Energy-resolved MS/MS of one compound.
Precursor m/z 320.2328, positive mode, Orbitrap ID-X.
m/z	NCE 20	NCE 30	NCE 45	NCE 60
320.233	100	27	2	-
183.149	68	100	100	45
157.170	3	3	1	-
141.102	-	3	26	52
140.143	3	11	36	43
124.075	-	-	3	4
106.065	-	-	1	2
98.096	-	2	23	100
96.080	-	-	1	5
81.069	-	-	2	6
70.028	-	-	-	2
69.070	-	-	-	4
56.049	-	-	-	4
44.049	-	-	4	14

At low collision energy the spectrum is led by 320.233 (C18H30N3O2+); at high energy, 98.096 (C6H12N+) takes over.
adduct: [M+H]+
fragments: 183.149 C10H19N2O+; 141.102 C7H13N2O+; 140.143 C9H18N+; 98.096 C6H12N+; 44.049 C2H6N+
formula: C18H29N3O2
smiles: CC(C)N1CCC(CNC(=O)NCCOc2ccccc2)CC1
